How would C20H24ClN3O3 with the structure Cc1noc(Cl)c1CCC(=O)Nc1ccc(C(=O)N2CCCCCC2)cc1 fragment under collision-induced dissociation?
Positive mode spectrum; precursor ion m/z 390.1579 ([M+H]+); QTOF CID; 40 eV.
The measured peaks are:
strong (>30%): 120.044 [C7H6NO+] 126.091 [C7H12NO+] 158.060 [C10H8NO+] 186.055 [C11H8NO2+] 285.159 291.053 [C14H12ClN2O3+] 300.170 [C17H22N3O2+]
medium (5-30%): 98.096 [C6H12N+] 146.024 [C8H4NO2+] 185.071 [C11H9N2O+] 213.066 [C12H9N2O2+] 219.149 [C13H19N2O+] 227.082 [C13H11N2O2+] 243.150 [C15H19N2O+] 326.186 [C19H24N3O2+] 354.180 [C20H24N3O3+]
CCS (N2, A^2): 186.1
